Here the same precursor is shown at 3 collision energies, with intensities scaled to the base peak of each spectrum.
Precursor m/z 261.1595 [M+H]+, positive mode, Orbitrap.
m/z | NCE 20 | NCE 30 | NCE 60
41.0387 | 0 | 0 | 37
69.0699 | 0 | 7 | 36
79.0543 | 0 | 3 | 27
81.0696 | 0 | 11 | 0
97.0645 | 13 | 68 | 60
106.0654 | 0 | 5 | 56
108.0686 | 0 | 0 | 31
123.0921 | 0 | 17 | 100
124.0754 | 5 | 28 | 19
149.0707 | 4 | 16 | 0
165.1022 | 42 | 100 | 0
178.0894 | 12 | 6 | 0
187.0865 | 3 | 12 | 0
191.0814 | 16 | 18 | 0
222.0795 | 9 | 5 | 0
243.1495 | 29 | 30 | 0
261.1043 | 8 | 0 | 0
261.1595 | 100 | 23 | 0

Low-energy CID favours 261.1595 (C15H21N2O2+), whereas high-energy CID favours 123.0921 (C7H11N2+).
1. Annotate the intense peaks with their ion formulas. 243.1495 C15H19N2O+, 191.0814 C10H11N2O2+, 187.0865 C11H11N2O+, 165.1022 C9H13N2O+, 149.0707 C8H9N2O+, 123.0921 C7H11N2+, 106.0654 C7H8N+, 97.0645 C6H9O+
2. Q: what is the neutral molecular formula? C15H20N2O2
3. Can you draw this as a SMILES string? CC(=O)Nc1cccc(NC(=O)C2CC2(C)C)c1C
